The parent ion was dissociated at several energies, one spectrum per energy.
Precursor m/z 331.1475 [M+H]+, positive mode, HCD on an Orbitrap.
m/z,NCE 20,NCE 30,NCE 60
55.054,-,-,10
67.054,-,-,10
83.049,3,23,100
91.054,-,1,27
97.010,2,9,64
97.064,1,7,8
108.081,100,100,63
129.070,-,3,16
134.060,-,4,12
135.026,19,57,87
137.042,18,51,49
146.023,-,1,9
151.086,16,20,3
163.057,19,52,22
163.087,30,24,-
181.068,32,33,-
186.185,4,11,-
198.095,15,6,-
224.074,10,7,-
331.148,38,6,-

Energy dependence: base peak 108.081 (C7H10N+) at low CE -> 83.049 (C5H7O+) at high CE.
1. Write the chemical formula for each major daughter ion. 224.074 C11H14NO2S+; 198.095 C10H16NOS+; 181.068 C10H13OS+; 163.087 C9H11N2O+; 163.057 C10H11S+; 151.086 C8H11N2O+; 137.042 C8H9S+; 135.026 C8H7S+
2. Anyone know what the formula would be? C18H22N2O2S
3. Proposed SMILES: Cc1ccccc1NC(=O)NCC1(c2cccs2)CCOCC1
